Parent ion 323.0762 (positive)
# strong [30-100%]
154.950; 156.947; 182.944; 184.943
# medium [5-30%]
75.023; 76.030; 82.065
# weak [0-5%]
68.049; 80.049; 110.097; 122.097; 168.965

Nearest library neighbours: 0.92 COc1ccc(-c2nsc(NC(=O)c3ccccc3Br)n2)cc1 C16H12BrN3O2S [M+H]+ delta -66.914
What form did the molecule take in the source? [M+H]+
Chemical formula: C15H19BrN2O
Which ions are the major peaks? 182.944 C7H4BrO+, 154.950 C6H4Br+, 122.097 C8H12N+, 82.065 C5H8N+, 76.030 C6H4+, 75.023 C6H3+
Substructures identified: amide; tertiary amine; benzene ring; pyrrolidine; aryl bromide
Structure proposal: O=C(NCC1CCN(C2CC2)C1)c1ccc(Br)cc1
Instrument: Bruker timsTOF Pro 2
Energy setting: 60 eV
Collision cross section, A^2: 167.6
